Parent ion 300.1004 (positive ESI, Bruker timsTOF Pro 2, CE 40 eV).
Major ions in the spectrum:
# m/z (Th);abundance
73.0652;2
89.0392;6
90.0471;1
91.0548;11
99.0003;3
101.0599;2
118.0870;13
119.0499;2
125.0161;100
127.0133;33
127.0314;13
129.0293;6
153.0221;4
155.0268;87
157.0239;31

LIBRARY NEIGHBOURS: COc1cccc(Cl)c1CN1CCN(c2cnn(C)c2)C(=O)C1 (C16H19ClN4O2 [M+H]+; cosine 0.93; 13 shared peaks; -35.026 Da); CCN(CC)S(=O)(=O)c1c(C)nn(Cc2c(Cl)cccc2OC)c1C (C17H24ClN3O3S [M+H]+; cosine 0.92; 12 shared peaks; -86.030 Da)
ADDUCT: [M+H]+
CANDIDATE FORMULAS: C14H18ClNO4 (+2.3 ppm), C12H20ClF2NOS (+3.0 ppm), C9H15F6NO3 (-8.3 ppm); 43 CHNOPSFCl formulas within 10 ppm
FORMULA: C14H18ClNO4
DIAGNOSTIC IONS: 125.0161 = chlorobenzyl, 91.0548 = benzyl/tropylium
SMILES: COC(=O)C(C)(C)NC(=O)Cc1cc(Cl)ccc1OC
